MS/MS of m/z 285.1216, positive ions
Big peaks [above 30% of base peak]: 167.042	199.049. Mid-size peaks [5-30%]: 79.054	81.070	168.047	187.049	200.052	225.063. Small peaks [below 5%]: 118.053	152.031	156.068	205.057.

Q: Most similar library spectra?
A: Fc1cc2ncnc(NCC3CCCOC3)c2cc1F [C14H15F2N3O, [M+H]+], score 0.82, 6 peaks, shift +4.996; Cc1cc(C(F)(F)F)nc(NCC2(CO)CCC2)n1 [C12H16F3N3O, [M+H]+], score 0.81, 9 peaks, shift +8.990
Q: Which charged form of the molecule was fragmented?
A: [M+H]+
Q: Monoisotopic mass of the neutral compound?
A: 284.1136
Q: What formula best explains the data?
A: C14H15F3N2O
Q: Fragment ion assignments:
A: 199.049 C9H6F3N2+, 187.049 C8H6F3N2+, 81.070 C6H9+
Q: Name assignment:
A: 4-[(2-hydroxycyclohexyl)amino]-2-(trifluoromethyl)benzonitrile
Q: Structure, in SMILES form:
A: N#Cc1ccc(NC2CCCCC2O)cc1C(F)(F)F
Q: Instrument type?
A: Bruker timsTOF Pro 2
Q: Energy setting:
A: 40 eV
Q: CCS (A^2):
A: 166.9
